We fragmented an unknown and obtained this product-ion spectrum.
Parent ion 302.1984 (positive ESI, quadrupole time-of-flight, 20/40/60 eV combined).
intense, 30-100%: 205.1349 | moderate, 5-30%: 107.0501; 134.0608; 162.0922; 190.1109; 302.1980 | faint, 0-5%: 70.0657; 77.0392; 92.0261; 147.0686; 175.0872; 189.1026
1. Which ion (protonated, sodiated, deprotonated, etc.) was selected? [M+H]+
2. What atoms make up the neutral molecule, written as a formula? C16H23N5O
3. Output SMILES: COc1cccc(N2CCN(Cc3nnc(C)n3C)CC2)c1
4. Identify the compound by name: 1-[(4,5-dimethyl-4H-1,2,4-triazol-3-yl)methyl]-4-(3-methoxyphenyl)piperazine
